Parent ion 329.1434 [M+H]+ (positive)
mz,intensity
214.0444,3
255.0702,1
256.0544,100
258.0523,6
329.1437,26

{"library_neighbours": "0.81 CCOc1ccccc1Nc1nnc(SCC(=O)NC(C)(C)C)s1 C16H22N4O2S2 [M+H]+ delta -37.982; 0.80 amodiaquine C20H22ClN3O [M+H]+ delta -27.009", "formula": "C17H20N4OS", "rdbe": "10", "groups": "amide; thioether; benzene ring; pyridine", "name": "N-(butan-2-yl)-2-({5-methyl-[1,2,4]triazolo[4,3-a]quinolin-1-yl}sulfanyl)acetamide", "smiles": "c1ccc2c(C)cc3nnc(SCC(=O)NC(C)CC)n3c2c1", "instrument": "Bruker timsTOF Pro 2", "collision_energy": "20 eV", "ccs": "179.7"}
